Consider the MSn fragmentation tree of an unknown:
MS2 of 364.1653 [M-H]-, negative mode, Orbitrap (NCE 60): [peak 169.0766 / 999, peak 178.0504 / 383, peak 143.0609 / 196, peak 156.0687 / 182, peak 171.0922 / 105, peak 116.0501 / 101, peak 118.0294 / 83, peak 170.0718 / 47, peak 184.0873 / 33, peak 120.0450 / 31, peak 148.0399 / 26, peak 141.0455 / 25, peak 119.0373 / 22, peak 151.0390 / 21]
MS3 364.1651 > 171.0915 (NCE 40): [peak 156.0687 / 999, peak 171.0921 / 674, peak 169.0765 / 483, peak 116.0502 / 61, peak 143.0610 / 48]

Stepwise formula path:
C21H22N3O3- -(C10H11NO3)-> C11H11N2-
Empirical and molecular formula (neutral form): C21H23N3O3
Structure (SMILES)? COC(=O)c1cc(CNC(C)c2ncc(-c3ccccc3)[nH]2)ccc1OC
